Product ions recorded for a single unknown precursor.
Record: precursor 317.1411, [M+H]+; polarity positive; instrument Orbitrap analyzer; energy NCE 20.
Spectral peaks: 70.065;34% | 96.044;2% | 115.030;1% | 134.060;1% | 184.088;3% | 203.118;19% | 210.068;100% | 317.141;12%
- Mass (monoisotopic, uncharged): 316.1336
- Which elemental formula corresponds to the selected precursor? C16H18FN4O2+
- What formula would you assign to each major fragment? 210.068 C9H9FN3O2+; 203.118 C12H15N2O+; 184.088 C8H11FN3O+; 70.065 C4H8N+
- Annotation, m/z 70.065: C4H8N+
- Fragment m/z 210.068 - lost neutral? C7H9N
- Any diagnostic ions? 70.065 = pyrrolinium (proline/pyrrolidine immonium)
- Formula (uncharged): C16H17FN4O2
- double_bond_equivalents: 10
- Anyone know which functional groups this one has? urea, benzene ring, pyrrolidine, pyrimidine, aryl fluoride
- Structure, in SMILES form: Cc1ccc(NC(=O)N2CCC(Oc3ncc(F)cn3)C2)cc1
